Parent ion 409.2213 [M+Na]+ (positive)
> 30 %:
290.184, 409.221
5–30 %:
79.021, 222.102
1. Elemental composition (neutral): C21H30N4O3
2. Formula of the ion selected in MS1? C21H30N4NaO3+
3. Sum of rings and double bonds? 9
4. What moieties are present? amide; lactam; urea; benzene ring; piperidine
5. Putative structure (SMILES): CN(CC1CCN(C(=O)Nc2ccccc2)CC1)C(=O)CCN1CCCC1=O
6. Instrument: Orbitrap ID-X
7. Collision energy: 20% (normalized)
